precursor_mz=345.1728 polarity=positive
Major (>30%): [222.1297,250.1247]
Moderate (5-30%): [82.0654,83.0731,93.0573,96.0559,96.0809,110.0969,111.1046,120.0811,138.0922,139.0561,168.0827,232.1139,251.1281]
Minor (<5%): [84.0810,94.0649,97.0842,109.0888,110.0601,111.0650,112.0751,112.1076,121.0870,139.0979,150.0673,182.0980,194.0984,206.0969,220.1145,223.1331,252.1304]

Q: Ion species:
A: [M+H]+
Q: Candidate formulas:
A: C12H29ClN4O3S (+1.8 ppm), C18H21FN4O2 (+1.9 ppm), C15H27F3O3S (+6.5 ppm), C12H26ClFN4O4 (+8.3 ppm); 56 CHNOPSFCl formulas within 10 ppm
Q: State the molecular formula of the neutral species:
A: C18H21FN4O2
Q: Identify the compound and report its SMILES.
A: O=C(Nc1ncccn1)C1CCN(CCOc2cccc(F)c2)CC1
Q: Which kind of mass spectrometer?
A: Bruker timsTOF Pro 2
Q: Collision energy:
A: 40 eV
Q: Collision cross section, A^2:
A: 183.4
